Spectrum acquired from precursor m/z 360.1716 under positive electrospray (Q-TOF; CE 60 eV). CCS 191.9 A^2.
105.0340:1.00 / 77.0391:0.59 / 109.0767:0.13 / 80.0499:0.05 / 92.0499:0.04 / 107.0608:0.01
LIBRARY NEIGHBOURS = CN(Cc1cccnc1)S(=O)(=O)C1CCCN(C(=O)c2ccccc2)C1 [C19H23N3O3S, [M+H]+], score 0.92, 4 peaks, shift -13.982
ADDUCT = [M+H]+
FORMULA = C22H21N3O2
FRAGMENTS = 109.0767 C6H9N2+, 105.0340 C7H5O+, 77.0391 C6H5+
SMILES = O=C(NC(Cc1ccccc1)C(=O)NCc1cccnc1)c1ccccc1
